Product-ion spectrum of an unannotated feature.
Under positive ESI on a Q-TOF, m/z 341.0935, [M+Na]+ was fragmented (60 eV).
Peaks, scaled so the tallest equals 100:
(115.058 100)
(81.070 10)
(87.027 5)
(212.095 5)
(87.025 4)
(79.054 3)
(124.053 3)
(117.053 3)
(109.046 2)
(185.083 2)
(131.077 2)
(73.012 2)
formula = C16H18N2O3S
smiles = O=C(OCC1CCSCC1)c1cccc(-c2nnc(C)o2)c1
name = (thian-4-yl)methyl 3-(5-methyl-1,3,4-oxadiazol-2-yl)benzoate
